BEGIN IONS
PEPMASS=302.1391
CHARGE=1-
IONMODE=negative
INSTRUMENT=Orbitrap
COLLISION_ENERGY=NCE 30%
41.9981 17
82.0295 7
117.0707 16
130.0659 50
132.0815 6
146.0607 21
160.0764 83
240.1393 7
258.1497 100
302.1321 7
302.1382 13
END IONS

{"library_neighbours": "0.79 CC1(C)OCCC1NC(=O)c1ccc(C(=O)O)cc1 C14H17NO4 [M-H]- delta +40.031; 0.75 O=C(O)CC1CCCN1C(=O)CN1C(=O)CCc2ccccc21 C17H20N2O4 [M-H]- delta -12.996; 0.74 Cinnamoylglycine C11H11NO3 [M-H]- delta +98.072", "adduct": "[M-H]-", "candidate_formulas": "C12H21F4NO3 (+2.0 ppm), C17H21NO4 (-2.2 ppm), C10H21N7O2S (-4.5 ppm); 12 CHNOPSFCl formulas within 5 ppm", "formula": "C17H21NO4", "fragments": "258.1497 C16H20NO2-; 160.0764 C10H10NO-; 146.0607 C9H8NO-; 130.0659 C9H8N-; 41.9981 CNO-", "neutral_losses": "CO2 (carbon dioxide) to 258.1497", "groups": "lactone; amide; alcohol; benzene ring", "smiles": "C1CCCC(O)(CNC(=O)C2Cc3ccccc3C(=O)O2)C1"}
